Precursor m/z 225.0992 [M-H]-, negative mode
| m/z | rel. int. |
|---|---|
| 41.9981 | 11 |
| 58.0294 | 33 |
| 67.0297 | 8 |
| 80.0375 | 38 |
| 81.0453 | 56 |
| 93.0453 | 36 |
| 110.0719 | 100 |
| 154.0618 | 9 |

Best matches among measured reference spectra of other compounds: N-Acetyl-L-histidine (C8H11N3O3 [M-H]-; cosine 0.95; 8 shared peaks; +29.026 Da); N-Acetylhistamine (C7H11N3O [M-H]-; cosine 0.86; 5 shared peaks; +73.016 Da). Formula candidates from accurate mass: C7H16F2N4S (+0.5 ppm), C9H14N4O3 (-0.5 ppm). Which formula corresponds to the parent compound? C9H14N4O3. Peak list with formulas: 110.0719 C5H8N3-; 81.0453 C4H5N2-; 80.0375 C4H4N2-. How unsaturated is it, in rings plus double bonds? 5. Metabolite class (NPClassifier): Amino acids and Peptides; Small peptides. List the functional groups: carboxylic acid, amide, primary amine, imidazole. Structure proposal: NCCC(=O)NC(Cc1cnc[nH]1)C(=O)O. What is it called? L-Carnosine. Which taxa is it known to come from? Homo sapiens. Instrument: Orbitrap ID-X. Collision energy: NCE 60.
